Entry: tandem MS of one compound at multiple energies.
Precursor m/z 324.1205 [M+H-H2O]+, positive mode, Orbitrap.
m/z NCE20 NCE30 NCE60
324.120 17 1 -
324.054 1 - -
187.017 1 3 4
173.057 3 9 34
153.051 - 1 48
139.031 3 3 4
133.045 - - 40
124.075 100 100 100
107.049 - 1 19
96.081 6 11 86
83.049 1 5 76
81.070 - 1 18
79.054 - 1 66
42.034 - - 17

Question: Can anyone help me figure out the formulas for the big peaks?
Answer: 173.057 C9H8F3+; 153.051 C9H7F2+; 133.045 C9H6F+; 124.075 C7H10NO+; 107.049 C7H7O+; 96.081 C6H10N+; 83.049 C5H7O+; 81.070 C6H9+
Question: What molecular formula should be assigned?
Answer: C17H18F3NO3
Question: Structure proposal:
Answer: O=C(CCc1ccc(C(F)(F)F)cc1)NCC(C)(O)c1ccco1
